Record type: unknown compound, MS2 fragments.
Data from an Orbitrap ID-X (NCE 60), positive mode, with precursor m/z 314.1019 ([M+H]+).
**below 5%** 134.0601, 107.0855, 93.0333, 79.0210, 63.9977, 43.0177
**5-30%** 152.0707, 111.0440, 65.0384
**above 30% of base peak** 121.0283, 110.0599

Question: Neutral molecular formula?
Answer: C17H15NO5
Question: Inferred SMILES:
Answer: c1cc(NC(C)=O)ccc1OC1(C)OC(=O)c2ccccc2O1
Question: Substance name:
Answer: Parcetasal
